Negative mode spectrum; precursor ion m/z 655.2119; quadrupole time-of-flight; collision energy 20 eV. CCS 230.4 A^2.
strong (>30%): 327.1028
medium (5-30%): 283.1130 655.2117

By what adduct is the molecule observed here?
[2M-H]-
Formula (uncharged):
C14H20N2O5S
DBE:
6
